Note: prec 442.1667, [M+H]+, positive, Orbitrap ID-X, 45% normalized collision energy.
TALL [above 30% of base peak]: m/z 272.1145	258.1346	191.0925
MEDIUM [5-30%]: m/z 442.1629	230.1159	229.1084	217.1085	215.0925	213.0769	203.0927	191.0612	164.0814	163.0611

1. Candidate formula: C25H20FN5O2
2. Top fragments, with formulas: 163.0611 C7H7N4O+
3. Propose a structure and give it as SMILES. c1(=O)c2cnn(CCNC(=O)c3cccc4ccccc34)c2ncn1Cc1ccc(F)cc1
